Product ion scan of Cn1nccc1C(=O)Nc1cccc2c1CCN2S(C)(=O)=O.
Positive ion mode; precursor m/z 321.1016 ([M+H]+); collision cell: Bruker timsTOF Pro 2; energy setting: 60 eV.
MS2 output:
S, >30%: 81.0456 [C4H5N2+] 83.0605 [C4H7N2+] 106.0664 [C7H8N+] 129.0577 [C9H7N+] 155.0606 156.0685 157.0773. M, 5-30%: 95.0246 [C4H3N2O+] 109.0414 130.0653 [C9H8N+] 131.0617 [C8H7N2+] 132.0691 [C8H8N2+] 133.0788 169.0782 [C8H13N2S+] 184.0820 199.0985 [C11H11N4+].
CCS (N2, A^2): 165.4
